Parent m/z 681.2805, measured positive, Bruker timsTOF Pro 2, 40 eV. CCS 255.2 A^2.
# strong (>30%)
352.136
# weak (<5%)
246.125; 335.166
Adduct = [2M+Na]+
Formula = C16H24FNO3S
Groups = amide; sulfone; benzene ring; aryl fluoride
Smiles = CC(C)S(=O)(=O)CC(=O)NC(c1cccc(F)c1)C(C)(C)C
